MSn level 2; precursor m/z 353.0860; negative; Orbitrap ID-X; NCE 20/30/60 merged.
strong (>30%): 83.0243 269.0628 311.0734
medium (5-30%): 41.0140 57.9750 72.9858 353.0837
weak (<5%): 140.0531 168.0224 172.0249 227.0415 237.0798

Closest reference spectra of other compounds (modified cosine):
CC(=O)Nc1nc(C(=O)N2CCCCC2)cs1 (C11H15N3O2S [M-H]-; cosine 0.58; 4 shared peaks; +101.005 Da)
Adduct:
[M-H]-
Neutral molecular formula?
C13H18N6O2S2
Index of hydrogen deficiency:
8
Molecular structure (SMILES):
CC(=O)Nc1nnc(CCCCCc2nnc(NC(C)=O)s2)s1
